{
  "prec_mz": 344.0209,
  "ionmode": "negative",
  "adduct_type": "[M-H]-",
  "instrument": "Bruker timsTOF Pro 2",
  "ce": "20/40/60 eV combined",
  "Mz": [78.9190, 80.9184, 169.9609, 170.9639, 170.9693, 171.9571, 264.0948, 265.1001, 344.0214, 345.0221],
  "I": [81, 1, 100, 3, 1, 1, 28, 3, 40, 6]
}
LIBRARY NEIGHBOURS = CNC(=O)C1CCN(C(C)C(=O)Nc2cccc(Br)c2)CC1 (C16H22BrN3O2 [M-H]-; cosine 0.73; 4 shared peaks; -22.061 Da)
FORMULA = C16H13BrFN3
PRECURSOR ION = C16H12BrFN3-
DIAGNOSTIC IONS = 78.9190 = bromide
RDBE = 11
SMILES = c1cc(-c2n[nH]cc2CNc2ccc(Br)cc2)ccc1F
